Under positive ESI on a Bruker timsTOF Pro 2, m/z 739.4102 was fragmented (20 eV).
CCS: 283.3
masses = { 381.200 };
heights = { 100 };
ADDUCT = [2M+Na]+
NEUTRAL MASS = 358.2117
FORMULA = C18H26N6O2
RDBE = 9
